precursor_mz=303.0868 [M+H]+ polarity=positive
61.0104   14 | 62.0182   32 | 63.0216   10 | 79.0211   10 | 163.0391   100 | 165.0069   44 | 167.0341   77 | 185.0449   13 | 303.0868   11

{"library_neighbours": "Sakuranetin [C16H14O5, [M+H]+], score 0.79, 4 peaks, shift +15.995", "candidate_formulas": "C8H16ClFN4O5 (+0.7 ppm), C11H17F3O4S (-1.5 ppm), C16H14O6 (+1.6 ppm); 26 CHNOPSFCl formulas within 5 ppm", "formula": "C16H14O6", "rdbe": "10", "class": "Flavonoids / O-methylated flavonoids", "np_class": "Shikimates and Phenylpropanoids / Flavonoids / Flavanones", "smiles": "COc1cc(O)c2c(c1)OC(c1cc(O)cc(O)c1)CC2=O", "name": "Blumeatin", "instrument": "Orbitrap ID-X", "collision_energy": "NCE 30"}
